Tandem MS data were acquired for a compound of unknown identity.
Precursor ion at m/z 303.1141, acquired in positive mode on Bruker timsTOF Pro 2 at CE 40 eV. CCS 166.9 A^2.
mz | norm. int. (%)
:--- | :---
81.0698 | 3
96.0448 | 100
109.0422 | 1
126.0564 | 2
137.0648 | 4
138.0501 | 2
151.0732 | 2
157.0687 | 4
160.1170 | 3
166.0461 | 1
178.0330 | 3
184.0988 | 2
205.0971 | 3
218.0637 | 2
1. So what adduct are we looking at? [M+Na]+
2. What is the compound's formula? C14H20N2O2S
3. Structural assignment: C=CCOC(C)C(=O)N1CCCCC1c1nccs1
